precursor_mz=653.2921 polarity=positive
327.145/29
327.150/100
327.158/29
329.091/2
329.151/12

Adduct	[2M+H]+
Formula	C19H19FN2O2
Fragments	327.150 C19H20FN2O2+
Rdbe	11
Instrument	Bruker timsTOF Pro 2
Collision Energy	20 eV
Ccs	249.8
